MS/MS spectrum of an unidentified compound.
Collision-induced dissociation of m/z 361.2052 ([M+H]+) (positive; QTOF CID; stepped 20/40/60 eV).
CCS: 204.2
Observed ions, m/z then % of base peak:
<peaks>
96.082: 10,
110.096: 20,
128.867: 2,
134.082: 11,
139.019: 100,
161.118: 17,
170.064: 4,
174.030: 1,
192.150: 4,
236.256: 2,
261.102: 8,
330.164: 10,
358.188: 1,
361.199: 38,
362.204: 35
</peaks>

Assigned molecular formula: C19H25FN4O2
Write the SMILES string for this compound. CN(CC1CCCN(C)C1c1ccnn1C)C(=O)c1ccc(O)cc1F
